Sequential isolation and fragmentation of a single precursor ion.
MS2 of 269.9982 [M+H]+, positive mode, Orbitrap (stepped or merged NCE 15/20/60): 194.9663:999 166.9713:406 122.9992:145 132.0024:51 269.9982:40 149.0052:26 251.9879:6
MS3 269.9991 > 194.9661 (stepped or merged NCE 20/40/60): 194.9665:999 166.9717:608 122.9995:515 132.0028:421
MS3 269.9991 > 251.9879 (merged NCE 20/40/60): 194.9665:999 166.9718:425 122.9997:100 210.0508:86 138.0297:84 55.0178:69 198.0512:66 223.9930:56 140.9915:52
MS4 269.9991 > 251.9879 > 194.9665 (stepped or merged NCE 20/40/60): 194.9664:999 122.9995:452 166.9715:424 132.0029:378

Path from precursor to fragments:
C11H9ClNO3S+ -(C2H5NO2)-> C9H4ClOS+
C11H9ClNO3S+ -(H2O)-> C11H7ClNO2S+ -(C2H3NO)-> C9H4ClOS+
From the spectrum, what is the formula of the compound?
C11H8ClNO3S
Structure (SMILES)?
O=C(O)CNC(=O)c1sc2ccccc2c1Cl
